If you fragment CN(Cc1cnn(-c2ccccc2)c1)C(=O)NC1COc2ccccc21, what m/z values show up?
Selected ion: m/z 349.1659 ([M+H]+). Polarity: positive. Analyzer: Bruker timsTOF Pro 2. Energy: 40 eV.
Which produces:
91.054 (223, C7H7+), 117.057 (22, C8H7N+), 119.049 (232, C8H7O+), 128.050 (72, C9H6N+), 130.065 (89, C9H8N+), 145.076 (235, C9H9N2+), 156.068 (22, C10H8N2+), 157.076 (999, C10H9N2+), 159.089 (22), 188.119 (79, C11H14N3+)
Ion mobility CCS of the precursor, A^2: 190.9
